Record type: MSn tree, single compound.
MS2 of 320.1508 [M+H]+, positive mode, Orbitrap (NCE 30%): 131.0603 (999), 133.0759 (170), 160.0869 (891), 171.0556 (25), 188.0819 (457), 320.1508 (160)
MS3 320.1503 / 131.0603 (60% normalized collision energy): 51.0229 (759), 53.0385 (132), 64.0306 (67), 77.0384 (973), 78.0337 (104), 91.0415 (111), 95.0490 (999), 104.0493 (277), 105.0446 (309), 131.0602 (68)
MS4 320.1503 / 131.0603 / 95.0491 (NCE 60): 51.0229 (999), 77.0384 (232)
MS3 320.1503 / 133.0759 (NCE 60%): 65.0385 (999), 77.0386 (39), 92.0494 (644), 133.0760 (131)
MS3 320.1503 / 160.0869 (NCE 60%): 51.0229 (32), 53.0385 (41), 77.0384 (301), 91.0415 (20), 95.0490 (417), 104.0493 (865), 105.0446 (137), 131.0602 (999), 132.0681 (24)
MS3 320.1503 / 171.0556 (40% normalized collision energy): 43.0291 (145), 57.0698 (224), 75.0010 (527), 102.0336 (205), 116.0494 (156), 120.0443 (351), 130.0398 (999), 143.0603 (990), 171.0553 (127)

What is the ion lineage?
C18H18N5O+, minus C10H11N3O gives C8H7N2+
C18H18N5O+, minus C10H9N3O gives C8H9N2+
C18H18N5O+, minus C9H8N2O gives C9H10N3+
C18H18N5O+, minus C8H11N3 gives C10H7N2O+
Molecular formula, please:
C18H17N5O
Which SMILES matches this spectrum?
Cc1nc2ccccc2n1Cc1nc2ccccc2n1CC(N)=O
